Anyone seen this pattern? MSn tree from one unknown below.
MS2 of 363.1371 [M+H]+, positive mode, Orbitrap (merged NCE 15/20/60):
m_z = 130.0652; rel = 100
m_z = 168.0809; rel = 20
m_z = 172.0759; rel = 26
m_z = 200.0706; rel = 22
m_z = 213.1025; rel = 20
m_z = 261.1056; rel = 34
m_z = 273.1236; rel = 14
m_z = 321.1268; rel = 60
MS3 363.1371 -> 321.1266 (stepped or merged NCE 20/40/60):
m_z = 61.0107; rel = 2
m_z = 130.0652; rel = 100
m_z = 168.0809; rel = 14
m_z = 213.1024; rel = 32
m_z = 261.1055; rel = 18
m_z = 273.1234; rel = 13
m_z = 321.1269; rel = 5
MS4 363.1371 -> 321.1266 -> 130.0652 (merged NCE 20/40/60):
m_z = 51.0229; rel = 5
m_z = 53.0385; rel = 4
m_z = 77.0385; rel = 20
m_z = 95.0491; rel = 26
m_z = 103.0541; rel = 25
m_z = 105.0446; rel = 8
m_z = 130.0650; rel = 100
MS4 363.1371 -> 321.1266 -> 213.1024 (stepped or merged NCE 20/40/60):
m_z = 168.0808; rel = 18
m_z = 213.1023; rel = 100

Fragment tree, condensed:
C18H23N2O4S+ -(C2H2O)-> C16H21N2O3S+ -(C7H13NO3S)-> C9H8N+
C18H23N2O4S+ -(C2H2O)-> C16H21N2O3S+ -(C3H8O2S)-> C13H13N2O+
Q: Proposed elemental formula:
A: C18H22N2O4S
Q: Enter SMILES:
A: c1cccc2c1c(C(C)=O)cn2CC(=O)NC(CCSC)C(=O)OC
